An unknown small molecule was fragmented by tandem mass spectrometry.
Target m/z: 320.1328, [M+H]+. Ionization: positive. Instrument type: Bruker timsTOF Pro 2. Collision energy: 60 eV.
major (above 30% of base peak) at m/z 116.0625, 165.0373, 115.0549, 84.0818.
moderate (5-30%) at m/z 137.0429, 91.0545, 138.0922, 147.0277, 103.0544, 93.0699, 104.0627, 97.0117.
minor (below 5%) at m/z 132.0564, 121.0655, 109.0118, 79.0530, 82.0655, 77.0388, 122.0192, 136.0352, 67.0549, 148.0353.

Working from [M+H]+: M = 320.1328 - 1.0073 = 319.1255 Da.
There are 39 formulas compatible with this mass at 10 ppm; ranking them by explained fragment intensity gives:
C15H18FN5S -3.7 ppm, 99%
C17H21NO3S +4.1 ppm, 99%
C12H19F2N5OS -7.3 ppm, 99%
C11H22N5O2PS +7.3 ppm, 99%
Fragment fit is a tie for C17H21NO3S and C15H18FN5S. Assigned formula C17H21NO3S (+4.1 ppm, RDBE 8).
Fragment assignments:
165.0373 C9H9OS+, loss of C8H13NO2
138.0922 C8H12NO+, loss of C9H10O2S
137.0429 C8H9S+, loss of C9H13NO3
116.0625 C9H8+, loss of C8H14NO3S
115.0549 C9H7+, loss of C8H15NO3S
91.0545 C7H7+, loss of C10H15NO3S; benzyl/tropylium
84.0818 C5H10N+, loss of C12H12O3S; tetrahydropyridinium (piperidine type)
Substructure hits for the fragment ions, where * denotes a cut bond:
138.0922 *CCC(=O)N1CC2CC2C1
116.0625 *c1ccc2c(c1)CCC2
115.0549 *c1ccc2c(c1)CCC2
84.0818 *N1CC2CC2C1
Spectrum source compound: C1Cc2ccc(S(=O)(=O)CCC(=O)N3CC4CC4C3)cc2C1, C17H21NO3S.
